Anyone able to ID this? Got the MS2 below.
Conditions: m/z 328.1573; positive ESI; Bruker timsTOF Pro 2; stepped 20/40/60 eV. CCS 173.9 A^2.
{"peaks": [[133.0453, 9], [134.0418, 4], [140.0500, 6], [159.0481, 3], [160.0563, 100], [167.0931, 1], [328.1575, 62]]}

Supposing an [M+H]+ ion, M works out to 328.1573 - 1.0073 = 327.1500 Da.
Candidate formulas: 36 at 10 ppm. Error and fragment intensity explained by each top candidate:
C17H18FN5O +1.5 ppm, 97%
C14H19F2N5O2 -2.0 ppm, 95%
C9H25N7O2S2 -3.3 ppm, 92%
C17H23F2NOS +9.7 ppm, 94%
Coverage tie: C17H18FN5O and C14H19F2N5O2. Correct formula C17H18FN5O, mass error +1.5 ppm, RDBE 11.
Explaining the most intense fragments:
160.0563 C10H7FN+, loss of C7H12N4O
159.0481 C10H6FN+, loss of C7H13N4O
140.0500 C10H6N+, loss of C7H13FN4O
Our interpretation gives 5-{1-[(6-fluoroquinolin-8-yl)methyl]piperidin-3-yl}-2,3-dihydro-1H-1,2,4-triazol-3-one (C17H18FN5O): O=c1nc(C2CCCN(Cc3cc(F)cc4cccnc34)C2)[nH][nH]1
